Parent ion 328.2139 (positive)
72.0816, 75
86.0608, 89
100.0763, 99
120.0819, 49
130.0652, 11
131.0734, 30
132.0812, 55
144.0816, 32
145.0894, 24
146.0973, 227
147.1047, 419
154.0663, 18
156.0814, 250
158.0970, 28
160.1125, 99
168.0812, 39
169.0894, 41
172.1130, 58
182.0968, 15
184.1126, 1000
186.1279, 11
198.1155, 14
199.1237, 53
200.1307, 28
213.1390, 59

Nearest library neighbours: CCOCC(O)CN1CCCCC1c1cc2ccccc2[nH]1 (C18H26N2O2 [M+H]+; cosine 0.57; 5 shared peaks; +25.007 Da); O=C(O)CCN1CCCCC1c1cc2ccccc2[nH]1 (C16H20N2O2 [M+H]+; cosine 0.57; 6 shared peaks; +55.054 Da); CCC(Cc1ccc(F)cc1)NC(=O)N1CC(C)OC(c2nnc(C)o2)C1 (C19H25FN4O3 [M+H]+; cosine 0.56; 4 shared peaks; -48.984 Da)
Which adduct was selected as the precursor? [M+H]+
Possible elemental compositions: C18H25N5O (+2.2 ppm), C17H30ClN3O (-3.4 ppm), C10H29N7O3S (+4.2 ppm), C17H29NO5 (+6.3 ppm); 17 CHNOPSFCl formulas within 10 ppm
Formula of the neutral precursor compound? C18H25N5O
Which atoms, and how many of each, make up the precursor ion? C18H26N5O+
Groups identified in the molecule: amide, aniline nitrogen, benzene ring
Give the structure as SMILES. CCN(C)C(=O)Cn1cc(CN2CCCc3cc(C)ccc32)nn1
Q: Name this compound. N-ethyl-N-methyl-2-{4-[(6-methyl-1,2,3,4-tetrahydroquinolin-1-yl)methyl]-1H-1,2,3-triazol-1-yl}acetamide
Which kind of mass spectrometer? Bruker timsTOF Pro 2
Which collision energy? 40 eV
Collision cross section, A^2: 185.7
